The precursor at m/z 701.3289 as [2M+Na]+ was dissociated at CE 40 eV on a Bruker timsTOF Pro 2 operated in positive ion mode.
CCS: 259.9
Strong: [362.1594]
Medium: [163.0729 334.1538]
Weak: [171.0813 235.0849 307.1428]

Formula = C18H21N5O2
Fragments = 362.1594 C18H21N5NaO2+; 171.0813 C12H11O+
Rdbe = 11
Smiles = COc1ccc2cc(Cn3nnnc3N3CCCOCC3)ccc2c1
Name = 4-{1-[(6-methoxynaphthalen-2-yl)methyl]-1H-1,2,3,4-tetrazol-5-yl}-1,4-oxazepane
